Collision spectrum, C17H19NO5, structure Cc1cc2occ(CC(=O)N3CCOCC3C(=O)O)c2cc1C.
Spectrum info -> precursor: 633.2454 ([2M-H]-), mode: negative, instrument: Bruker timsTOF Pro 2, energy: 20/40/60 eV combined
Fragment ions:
316.120 (100), 272.130 (8), 203.072 (38), 185.060 (10), 159.080 (5), 130.051 (46)
Collision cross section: 237.8
